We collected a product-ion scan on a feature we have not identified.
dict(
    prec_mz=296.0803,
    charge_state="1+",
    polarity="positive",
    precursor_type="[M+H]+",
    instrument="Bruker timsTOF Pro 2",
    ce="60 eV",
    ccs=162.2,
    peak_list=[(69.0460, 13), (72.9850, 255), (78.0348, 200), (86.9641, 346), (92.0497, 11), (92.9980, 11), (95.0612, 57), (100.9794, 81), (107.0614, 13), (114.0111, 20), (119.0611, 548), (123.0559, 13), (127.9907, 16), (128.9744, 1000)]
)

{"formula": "C13H14ClN3O3", "smiles": "COC1CC(c2ncc[nH]2)N(C(=O)c2ccoc2Cl)C1"}
